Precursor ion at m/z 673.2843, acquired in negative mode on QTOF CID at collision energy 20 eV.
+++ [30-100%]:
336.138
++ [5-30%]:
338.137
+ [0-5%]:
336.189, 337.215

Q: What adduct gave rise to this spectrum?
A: [2M-H]-
Q: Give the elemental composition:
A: C16H23N3O3S
Q: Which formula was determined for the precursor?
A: C32H45N6O6S2-
